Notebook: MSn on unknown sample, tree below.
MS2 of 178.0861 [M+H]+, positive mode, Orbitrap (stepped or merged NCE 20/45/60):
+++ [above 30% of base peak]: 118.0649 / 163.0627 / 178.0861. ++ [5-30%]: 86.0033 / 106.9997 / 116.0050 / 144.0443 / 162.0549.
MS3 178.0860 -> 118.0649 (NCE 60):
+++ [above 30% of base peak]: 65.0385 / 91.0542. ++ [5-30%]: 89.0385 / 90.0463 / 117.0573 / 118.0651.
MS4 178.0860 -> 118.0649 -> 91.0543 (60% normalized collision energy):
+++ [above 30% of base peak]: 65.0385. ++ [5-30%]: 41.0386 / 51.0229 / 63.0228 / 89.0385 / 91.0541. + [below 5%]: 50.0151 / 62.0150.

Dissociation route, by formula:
C10H12NO2+ -(C2H4O2)-> C8H8N+ -(CHN)-> C7H7+
1. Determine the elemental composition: C10H11NO2
2. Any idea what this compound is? 1-Methylindoline-5-carboxylic acid
3. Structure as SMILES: CN1CCc2cc(C(=O)O)ccc21
